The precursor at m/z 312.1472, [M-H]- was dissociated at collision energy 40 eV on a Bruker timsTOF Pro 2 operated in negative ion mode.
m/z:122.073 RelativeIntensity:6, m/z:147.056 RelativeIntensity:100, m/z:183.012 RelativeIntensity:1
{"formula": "C16H19N5O2", "rdbe": "10", "smiles": "Cc1ccc2oc(NCC3CCOC3c3nnc(C)[nH]3)nc2c1"}
